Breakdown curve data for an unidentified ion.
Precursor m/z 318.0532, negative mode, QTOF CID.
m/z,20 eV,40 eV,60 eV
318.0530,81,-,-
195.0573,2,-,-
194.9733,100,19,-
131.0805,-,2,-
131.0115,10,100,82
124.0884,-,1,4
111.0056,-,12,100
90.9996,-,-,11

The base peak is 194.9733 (C6H2F3O2S-) when the collision energy is low and 111.0056 (C6HF2-) when it is high.
1. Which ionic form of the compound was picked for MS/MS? [M-H]-
2. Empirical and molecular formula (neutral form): C12H12F3N3O2S
3. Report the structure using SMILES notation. CC(C)c1cc(NS(=O)(=O)c2cc(F)c(F)c(F)c2)[nH]n1
4. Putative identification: 3,4,5-trifluoro-N-[3-(propan-2-yl)-1H-pyrazol-5-yl]benzene-1-sulfonamide
